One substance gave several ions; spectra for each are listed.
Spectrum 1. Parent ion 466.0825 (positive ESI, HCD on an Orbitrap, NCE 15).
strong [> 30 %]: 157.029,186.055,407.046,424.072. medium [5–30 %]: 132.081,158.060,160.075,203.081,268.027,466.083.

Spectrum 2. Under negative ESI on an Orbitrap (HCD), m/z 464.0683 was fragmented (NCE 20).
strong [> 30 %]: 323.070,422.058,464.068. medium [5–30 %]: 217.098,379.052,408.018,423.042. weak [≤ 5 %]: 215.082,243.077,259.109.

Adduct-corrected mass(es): 465.0752 from 466.0825 as [M+H]+; 465.0756 from 464.0683 as [M-H]-.
1. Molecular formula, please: C20H20ClN3O6S
2. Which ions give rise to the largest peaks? from the [M+H]+ precursor, 424.072 C18H19ClN3O5S+; 407.046 C18H16ClN2O5S+; 203.081 C11H11N2O2+; 186.055 C11H8NO2+; 158.060 C10H8NO+
3. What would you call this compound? N-(4-{3-[(5-CHLORO-2-METHOXYPHENYL)SULFAMOYL]-4-METHOXYPHENYL}-3-METHYL-1,2-OXAZOL-5-YL)ACETAMIDE
4. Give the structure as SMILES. COc1ccc(Cl)cc1NS(=O)(=O)c1cc(-c2c(C)noc2NC(C)=O)ccc1OC
